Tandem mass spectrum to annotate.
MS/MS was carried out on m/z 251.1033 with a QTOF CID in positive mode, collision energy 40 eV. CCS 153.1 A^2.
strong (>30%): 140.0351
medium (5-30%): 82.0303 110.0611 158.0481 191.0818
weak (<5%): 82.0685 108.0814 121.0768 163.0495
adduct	[M+H]+
neutral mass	250.0954
precursor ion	C12H15N2O4+
fragments	191.0818 C10H11N2O2+, 163.0495 C8H7N2O2+, 158.0481 C9H6N2O+, 140.0351 C6H6NO3+, 121.0768 C7H9N2+, 110.0611 C6H8NO+, 82.0303 C4H4NO+
neutral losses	C4H8O2 (C4H8O2) to 163.0495
formula	C12H14N2O4
rdbe	7
groups	carboxylic acid; amide
smiles	Cc1cc(CC(=O)NC2CC3(C(=O)O)CC23)no1
